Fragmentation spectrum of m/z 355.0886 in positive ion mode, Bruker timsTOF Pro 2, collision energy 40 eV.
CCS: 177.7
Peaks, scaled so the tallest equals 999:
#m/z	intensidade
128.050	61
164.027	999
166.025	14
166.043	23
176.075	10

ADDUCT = [M+H]+
FORMULA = C16H19ClN2O3S
SMILES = CS(=O)(=O)CC1CCN(C(=O)Cn2ccc3ccc(Cl)cc32)C1
NAME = 2-(6-chloro-1H-indol-1-yl)-1-[3-(methanesulfonylmethyl)pyrrolidin-1-yl]ethan-1-one
